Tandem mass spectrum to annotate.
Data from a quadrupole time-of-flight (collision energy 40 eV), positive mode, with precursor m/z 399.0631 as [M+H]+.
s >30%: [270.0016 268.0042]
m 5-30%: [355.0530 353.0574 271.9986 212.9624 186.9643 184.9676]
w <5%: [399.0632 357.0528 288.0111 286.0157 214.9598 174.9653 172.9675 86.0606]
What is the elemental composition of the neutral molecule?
C16H16Cl2N4O4
Top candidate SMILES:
CCc1nc(C(=O)N2CCOC(C(=O)O)C2)nn1-c1c(Cl)cccc1Cl
Name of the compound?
4-[1-(2,6-dichlorophenyl)-5-ethyl-1H-1,2,4-triazole-3-carbonyl]morpholine-2-carboxylic acid
